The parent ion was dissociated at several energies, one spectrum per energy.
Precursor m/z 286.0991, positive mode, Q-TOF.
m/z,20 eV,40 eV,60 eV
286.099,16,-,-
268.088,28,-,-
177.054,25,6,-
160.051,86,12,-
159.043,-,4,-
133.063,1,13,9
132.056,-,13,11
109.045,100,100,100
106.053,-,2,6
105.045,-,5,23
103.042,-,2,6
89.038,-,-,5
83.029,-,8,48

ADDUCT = [M+H]+
FORMULA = C15H12FN3O2
SMILES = O=C(O)c1n[nH]c2ccc(NCc3cccc(F)c3)cc12
NAME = 5-{[(3-fluorophenyl)methyl]amino}-1H-indazole-3-carboxylic acid
